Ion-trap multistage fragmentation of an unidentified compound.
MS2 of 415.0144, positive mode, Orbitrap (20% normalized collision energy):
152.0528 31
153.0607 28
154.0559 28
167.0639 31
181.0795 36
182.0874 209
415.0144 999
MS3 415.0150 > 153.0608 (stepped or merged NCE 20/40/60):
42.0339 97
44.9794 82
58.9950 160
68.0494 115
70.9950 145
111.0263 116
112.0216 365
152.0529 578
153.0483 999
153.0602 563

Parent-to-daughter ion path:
C16H20BrN2O2S2+ -(C8H9BrNO2S)-> C8H11NS+
Give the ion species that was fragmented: [M+H]+
State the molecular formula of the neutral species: C16H19BrN2O2S2
Structure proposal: n1c(C)sc2c1CCCC2N(C)S(=O)(=O)c1cc(C)ccc1Br
